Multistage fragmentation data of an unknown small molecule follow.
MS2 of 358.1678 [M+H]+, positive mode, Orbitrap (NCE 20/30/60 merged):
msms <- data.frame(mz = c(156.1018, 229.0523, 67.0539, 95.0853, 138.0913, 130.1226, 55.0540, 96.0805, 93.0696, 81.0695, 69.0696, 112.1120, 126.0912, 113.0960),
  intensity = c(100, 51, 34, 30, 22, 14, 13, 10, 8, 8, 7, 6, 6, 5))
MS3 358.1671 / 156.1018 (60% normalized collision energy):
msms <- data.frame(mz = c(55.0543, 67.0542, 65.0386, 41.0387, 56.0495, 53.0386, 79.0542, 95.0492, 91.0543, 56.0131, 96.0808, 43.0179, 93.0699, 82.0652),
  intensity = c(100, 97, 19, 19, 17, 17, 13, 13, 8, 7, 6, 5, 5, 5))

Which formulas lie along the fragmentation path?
C18H21FN5O2+, minus C10H7FN4 gives C8H14NO2+
What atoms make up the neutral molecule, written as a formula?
C18H20FN5O2
What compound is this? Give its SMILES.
c1(NC(=O)N2CCC(CCO)CC2)ccn(-c2cccc(F)c2C#N)n1
